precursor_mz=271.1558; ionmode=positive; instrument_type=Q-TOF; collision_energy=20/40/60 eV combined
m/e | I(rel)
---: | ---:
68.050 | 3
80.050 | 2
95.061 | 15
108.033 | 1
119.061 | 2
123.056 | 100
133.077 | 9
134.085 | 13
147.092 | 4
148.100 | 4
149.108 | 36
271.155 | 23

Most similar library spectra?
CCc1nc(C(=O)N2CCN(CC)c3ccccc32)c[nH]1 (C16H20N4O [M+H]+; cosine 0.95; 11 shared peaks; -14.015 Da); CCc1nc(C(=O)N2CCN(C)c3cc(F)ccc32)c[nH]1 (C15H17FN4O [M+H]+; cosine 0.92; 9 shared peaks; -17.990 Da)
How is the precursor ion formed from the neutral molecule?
[M+H]+
Neutral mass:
270.1481
Which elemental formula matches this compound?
C15H18N4O
Main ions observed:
149.108 C9H13N2+; 123.056 C6H7N2O+; 95.061 C5H7N2+
Index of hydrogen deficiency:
9
Report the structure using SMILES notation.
CCc1nc(C(=O)N2CCN(C)c3ccccc32)c[nH]1
Common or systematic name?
1-(2-ethyl-1H-imidazole-4-carbonyl)-4-methyl-1,2,3,4-tetrahydroquinoxaline
